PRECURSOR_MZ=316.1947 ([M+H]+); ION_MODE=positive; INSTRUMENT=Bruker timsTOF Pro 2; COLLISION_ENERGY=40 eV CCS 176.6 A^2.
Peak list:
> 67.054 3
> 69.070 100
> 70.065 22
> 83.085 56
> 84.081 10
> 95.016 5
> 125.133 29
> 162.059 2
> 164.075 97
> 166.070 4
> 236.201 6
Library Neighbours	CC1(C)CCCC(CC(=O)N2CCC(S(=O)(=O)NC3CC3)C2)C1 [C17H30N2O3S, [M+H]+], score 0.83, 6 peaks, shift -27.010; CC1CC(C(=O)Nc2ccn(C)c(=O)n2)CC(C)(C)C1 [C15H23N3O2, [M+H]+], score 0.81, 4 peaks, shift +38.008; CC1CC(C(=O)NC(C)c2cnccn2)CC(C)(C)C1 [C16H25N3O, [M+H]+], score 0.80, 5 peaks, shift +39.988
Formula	C16H29NO3S
Fragments	164.075 C6H14NO2S+, 125.133 C9H17+, 83.085 C6H11+, 70.065 C4H8N+, 69.070 C5H9+
Smiles	CC1CC(C(=O)N2CCCC2CS(C)(=O)=O)CC(C)(C)C1
